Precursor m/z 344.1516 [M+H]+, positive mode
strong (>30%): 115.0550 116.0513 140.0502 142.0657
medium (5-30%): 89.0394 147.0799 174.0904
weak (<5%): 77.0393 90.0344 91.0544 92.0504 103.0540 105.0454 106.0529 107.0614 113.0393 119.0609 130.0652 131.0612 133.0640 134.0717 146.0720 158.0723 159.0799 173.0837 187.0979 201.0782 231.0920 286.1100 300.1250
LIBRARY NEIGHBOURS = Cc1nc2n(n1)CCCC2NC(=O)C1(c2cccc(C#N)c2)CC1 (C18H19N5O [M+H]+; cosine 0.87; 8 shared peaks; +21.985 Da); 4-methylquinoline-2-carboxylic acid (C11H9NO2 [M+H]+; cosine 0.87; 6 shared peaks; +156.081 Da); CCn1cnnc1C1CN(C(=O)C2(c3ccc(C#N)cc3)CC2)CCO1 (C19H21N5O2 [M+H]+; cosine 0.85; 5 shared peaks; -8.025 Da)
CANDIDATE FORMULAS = C9H19F6N5O2 (+0.1 ppm), C20H17N5O (+3.0 ppm), C14H24F3NO3S (+4.2 ppm); 47 CHNOPSFCl formulas within 10 ppm
FORMULA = C20H17N5O
FRAGMENTS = 173.0837 C9H9N4+, 158.0723 C9H8N3+, 147.0799 C10H11O+, 142.0657 C10H8N+, 140.0502 C10H6N+, 116.0513 C8H6N+, 115.0550 C9H7+, 90.0344 C6H4N+
RDBE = 15
SMILES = Cc1nc(-c2cccc(NC(=O)C3(c4ccc(C#N)cc4)CC3)c2)n[nH]1
NAME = 1-(4-cyanophenyl)-N-[3-(5-methyl-1H-1,2,4-triazol-3-yl)phenyl]cyclopropane-1-carboxamide
INSTRUMENT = Bruker timsTOF Pro 2
COLLISION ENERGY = 60 eV
CCS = 195.8
